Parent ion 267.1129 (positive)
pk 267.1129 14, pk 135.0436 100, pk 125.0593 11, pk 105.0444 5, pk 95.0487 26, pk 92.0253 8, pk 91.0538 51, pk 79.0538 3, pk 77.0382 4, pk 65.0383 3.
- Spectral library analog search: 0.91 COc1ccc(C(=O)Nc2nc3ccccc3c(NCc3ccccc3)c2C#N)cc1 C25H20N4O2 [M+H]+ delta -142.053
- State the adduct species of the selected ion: [M+H]+
- Formula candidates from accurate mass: C16H14N2O2 (+0.4 ppm), C8H15F5N2O2 (+1.0 ppm), C8H18N4O4S (+2.8 ppm), C13H15FN2O3 (-3.9 ppm); 11 CHNOPSFCl formulas within 5 ppm
- Give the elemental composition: C16H14N2O2
- Any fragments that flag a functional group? 91.0538 = benzyl/tropylium; 77.0382 = phenyl
- What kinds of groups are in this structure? methoxy; benzene ring
- Can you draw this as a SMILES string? COc1ccc(-c2nc(Cc3ccccc3)no2)cc1
- MS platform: Orbitrap ID-X
- Which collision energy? stepped or merged NCE 20/30/60
